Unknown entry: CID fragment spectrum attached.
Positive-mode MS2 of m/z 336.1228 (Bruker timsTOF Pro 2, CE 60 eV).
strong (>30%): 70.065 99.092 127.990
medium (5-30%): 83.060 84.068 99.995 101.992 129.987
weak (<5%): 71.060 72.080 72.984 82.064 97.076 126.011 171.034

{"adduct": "[M+H]+", "formula": "C15H18ClN5O2", "smiles": "O=C(c1cc(Cl)c[nH]1)N1CCN(Cc2noc(C3CC3)n2)CC1"}
